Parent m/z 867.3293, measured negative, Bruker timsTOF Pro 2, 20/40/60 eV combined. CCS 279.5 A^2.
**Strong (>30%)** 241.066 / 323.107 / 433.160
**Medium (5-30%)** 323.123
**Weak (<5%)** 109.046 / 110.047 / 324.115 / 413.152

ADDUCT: [2M-H]-
FORMULA: C22H27FN2O4S
SMILES: O=S(=O)(NC(C)C)c1cccc(C(=O)N2CCC(O)(Cc3ccccc3F)CC2)c1
